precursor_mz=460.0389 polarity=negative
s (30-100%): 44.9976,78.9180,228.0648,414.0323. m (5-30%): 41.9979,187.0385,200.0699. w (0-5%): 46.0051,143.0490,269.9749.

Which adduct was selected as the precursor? [M+HCOO]-. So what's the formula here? C20H18BrNO4. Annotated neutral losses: CH2O2 (formic acid from the adduct) to 414.0323. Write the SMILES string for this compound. c1(OC)ccc(Br)c(C(=O)NCC(O)c2ccc(-c3ccco3)cc2)c1. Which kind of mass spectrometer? Orbitrap ID-X. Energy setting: NCE 20%.
